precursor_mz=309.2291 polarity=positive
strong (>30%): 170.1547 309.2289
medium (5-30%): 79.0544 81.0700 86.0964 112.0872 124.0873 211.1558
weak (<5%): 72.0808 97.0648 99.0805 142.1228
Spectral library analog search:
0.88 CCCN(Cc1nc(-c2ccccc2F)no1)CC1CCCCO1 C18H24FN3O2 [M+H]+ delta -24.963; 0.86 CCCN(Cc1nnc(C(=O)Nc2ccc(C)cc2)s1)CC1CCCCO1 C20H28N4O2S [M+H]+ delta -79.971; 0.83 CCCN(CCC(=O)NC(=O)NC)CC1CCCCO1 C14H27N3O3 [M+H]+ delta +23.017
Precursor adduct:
[M+H]+
Formula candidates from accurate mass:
C16H28N4O2 (+1.9 ppm), C11H29ClN8 (+4.7 ppm), C9H25FN10O (+6.9 ppm), C13H32N4O2S (-9.0 ppm), C14H27F3N4 (+9.9 ppm); 11 CHNOPSFCl formulas within 10 ppm
Elemental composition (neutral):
C16H28N4O2
Neutral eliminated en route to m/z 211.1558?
C6H10O
Ring/double-bond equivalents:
5
Deduced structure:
O=C(CN(CCC)CC1CCCCO1)Nc1c(C)n[nH]c1C
Instrument:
Bruker timsTOF Pro 2
Which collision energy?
20/40/60 eV combined
Collision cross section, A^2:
177.3
